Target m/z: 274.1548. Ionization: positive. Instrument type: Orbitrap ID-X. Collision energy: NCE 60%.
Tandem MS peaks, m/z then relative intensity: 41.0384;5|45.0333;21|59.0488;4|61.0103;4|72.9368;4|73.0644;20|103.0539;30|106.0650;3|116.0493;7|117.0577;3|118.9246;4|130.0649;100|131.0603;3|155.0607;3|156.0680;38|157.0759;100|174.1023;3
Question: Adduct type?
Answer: [M+H]+
Question: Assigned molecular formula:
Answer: C15H19N3O2
Question: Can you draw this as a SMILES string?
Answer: COCC(C)C(=O)NCc1ccccc1-n1ccnc1
